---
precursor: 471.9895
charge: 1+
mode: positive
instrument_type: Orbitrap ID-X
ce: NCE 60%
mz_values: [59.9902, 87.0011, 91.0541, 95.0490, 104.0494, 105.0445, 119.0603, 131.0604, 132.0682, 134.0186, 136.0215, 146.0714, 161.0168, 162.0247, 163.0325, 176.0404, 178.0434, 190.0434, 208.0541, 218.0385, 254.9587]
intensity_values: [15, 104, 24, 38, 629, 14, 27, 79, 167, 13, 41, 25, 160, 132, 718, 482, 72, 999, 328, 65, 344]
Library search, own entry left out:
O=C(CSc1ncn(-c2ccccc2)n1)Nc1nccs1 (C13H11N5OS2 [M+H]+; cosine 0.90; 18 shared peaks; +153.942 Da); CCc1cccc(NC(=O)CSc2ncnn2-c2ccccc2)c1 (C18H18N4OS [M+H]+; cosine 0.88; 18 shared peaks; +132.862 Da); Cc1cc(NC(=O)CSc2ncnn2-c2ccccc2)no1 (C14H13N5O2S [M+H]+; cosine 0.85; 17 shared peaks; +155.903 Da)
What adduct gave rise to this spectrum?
[M+H]+
If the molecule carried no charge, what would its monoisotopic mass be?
470.9823
Which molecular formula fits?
C19H14BrN5OS2
PRECURSOR_FORMULA:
C19H15BrN5OS2+
Which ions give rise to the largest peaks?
254.9587 C9H8BrN2S+; 190.0434 C9H8N3S+; 176.0404 C9H8N2S+
Predicted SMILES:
O=C(CSc1ncn(-c2ccccc2)n1)Nc1nc(-c2ccc(Br)cc2)cs1
